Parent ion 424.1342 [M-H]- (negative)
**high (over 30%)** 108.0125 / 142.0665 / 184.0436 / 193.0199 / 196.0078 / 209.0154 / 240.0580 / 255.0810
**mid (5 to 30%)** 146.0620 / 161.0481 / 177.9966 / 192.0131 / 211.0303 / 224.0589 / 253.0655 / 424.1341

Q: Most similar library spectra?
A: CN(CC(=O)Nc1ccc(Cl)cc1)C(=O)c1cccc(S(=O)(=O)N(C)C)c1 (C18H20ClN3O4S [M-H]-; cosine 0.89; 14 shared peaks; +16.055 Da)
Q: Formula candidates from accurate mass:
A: C22H23N3O4S (+1.3 ppm), C14H23Cl2F2N9 (-1.6 ppm), C19H30ClF2NOS2 (-2.5 ppm), C21H26Cl2FN3O (-5.2 ppm), C10H27Cl2FN9O2P (+6.7 ppm); 188 CHNOPSFCl formulas within 10 ppm
Q: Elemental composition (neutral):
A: C22H23N3O4S
Q: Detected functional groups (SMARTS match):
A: amide, sulfonamide, benzene ring
Q: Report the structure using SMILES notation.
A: CN(CC(=O)Nc1cccc2ccccc12)C(=O)c1cccc(S(=O)(=O)N(C)C)c1
Q: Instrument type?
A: Bruker timsTOF Pro 2
Q: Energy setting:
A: 40 eV
Q: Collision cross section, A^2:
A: 194.9
